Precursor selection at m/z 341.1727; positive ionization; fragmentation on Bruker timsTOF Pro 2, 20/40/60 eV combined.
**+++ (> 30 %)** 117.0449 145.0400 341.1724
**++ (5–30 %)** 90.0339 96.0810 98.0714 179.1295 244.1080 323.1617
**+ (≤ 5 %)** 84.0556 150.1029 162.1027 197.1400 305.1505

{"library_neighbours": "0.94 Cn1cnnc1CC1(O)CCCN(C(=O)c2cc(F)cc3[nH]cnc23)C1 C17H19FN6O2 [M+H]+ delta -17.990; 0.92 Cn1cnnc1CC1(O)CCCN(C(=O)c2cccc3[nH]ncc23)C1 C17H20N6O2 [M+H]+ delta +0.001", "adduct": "[M+H]+", "neutral_mass": "340.1648", "formula": "C17H20N6O2", "fragments": "323.1617 C17H19N6O+; 244.1080 C13H14N3O2+; 197.1400 C9H17N4O+; 179.1295 C9H15N4+; 145.0400 C8H5N2O+; 117.0449 C7H5N2+; 98.0714 C4H8N3+; 96.0810 C6H10N+", "neutral_losses": "H2O (water) to 323.1617", "smiles": "Cn1cnnc1CC1(O)CCCN(C(=O)c2cccc3[nH]cnc23)C1", "name": "1-(1H-1,3-benzodiazole-4-carbonyl)-3-[(4-methyl-4H-1,2,4-triazol-3-yl)methyl]piperidin-3-ol"}
